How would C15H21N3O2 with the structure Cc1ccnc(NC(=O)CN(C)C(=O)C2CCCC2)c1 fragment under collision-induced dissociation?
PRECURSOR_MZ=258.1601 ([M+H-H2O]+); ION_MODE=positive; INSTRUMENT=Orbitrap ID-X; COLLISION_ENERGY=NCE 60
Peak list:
41.038 5 C3H5+
42.034 5 C2H4N+
44.049 8 C2H6N+
57.070 5 C4H9+
58.065 98 C3H8N+
65.038 9 C5H5+
84.081 9 C5H10N+
86.096 100 C5H12N+
92.049 8 C6H6N+
110.060 81 C6H8NO+
119.060 7 C7H7N2+
121.076 22 C7H9N2+
149.071 11 C8H9N2O+
187.123 8
